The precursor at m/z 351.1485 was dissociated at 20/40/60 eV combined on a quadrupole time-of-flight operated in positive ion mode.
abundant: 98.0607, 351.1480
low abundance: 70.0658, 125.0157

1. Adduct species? [M+H]+
2. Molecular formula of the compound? C18H23ClN2O3
3. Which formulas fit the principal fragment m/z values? 125.0157 C7H6Cl+, 98.0607 C5H8NO+, 70.0658 C4H8N+
4. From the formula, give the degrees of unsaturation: 8
5. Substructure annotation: amide, lactam, benzene ring, aryl chloride
6. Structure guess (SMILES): CN1C(=O)CCC1C(=O)NCC1(c2cccc(Cl)c2)CCOCC1
7. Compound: N-{[4-(3-chlorophenyl)oxan-4-yl]methyl}-1-methyl-5-oxopyrrolidine-2-carboxamide
